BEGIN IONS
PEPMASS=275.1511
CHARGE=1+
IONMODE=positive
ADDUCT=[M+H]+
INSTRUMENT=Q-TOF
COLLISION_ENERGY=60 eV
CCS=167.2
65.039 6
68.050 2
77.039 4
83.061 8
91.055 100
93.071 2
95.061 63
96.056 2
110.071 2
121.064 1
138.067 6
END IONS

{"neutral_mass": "274.1430", "precursor_ion": "C14H19N4O2+", "fragments": "138.067 C6H8N3O+; 95.061 C5H7N2+; 91.055 C7H7+; 83.061 C4H7N2+; 77.039 C6H5+; 65.039 C5H5+", "diagnostic_ions": "91.055 = benzyl/tropylium, 77.039 = phenyl", "formula": "C14H18N4O2", "rdbe": "8", "groups": "methoxy, urea, benzene ring, pyrazole", "smiles": "COc1ccccc1CNC(=O)NCc1ccnn1C", "name": "1-[(2-methoxyphenyl)methyl]-3-[(1-methyl-1H-pyrazol-5-yl)methyl]urea"}
